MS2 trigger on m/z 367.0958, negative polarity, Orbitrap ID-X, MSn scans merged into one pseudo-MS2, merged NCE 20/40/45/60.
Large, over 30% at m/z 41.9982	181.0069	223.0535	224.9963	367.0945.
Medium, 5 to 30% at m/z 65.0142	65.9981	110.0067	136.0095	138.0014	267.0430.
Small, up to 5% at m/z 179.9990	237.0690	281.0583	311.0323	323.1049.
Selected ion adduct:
[M-H]-
Provide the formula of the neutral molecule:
C16H20N2O6S
Annotated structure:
CC(C)(C(=O)OC(C)(C)C)n1c(=O)[nH]c2sc(C(=O)O)c(C)c2c1=O
